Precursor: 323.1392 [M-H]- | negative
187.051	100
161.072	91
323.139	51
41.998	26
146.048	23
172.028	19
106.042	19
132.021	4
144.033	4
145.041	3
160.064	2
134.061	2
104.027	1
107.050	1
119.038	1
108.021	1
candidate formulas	C15H24F3O2P (-0.4 ppm), C7H20F4N8S (-0.9 ppm), C12H17FN8O2 (+1.9 ppm), C19H20N2O3 (-2.8 ppm), C12H20N8OS (-4.9 ppm); 22 CHNOPSFCl formulas within 5 ppm
formula	C19H20N2O3
fragments	187.051 C10H7N2O2-, 172.028 C9H4N2O2-, 161.072 C9H9N2O-, 146.048 C8H6N2O-, 144.033 C8H4N2O-, 132.021 C8H4O2-, 106.042 C7H6O-, 41.998 CNO-
groups	amide; lactam; benzene ring
smiles	CCOc1ccc(CC(=O)Nc2ccc3c(c2)CC(=O)N3C)cc1
instrument	Orbitrap ID-X, MSn scans merged into one pseudo-MS2
collision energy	merged NCE 20/40/45/60
